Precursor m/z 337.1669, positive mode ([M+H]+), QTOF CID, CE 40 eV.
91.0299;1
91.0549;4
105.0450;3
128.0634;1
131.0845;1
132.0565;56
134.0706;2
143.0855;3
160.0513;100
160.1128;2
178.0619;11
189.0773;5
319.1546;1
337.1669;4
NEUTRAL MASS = 336.1586
FORMULA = C19H20N4O2
FRAGMENTS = 189.0773 C9H9N4O+, 160.0513 C8H6N3O+, 132.0565 C7H6N3+
SMILES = Cc1nc2c(C(=O)N3CCC(CO)(c4ccccc4)C3)ccnc2[nH]1
